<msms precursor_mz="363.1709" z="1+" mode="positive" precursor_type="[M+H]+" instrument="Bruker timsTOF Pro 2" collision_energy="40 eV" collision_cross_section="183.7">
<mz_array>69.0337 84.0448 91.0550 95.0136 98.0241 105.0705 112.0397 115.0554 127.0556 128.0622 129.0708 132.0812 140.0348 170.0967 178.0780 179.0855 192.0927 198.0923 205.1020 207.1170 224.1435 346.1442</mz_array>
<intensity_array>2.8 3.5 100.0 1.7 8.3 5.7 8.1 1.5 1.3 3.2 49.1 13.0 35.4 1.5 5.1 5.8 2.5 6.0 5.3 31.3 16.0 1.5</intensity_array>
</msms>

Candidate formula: C22H22N2O3
What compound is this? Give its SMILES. O=C1CC(CC(=O)N2CCc3ccccc3C2Cc2ccccc2)C(=O)N1
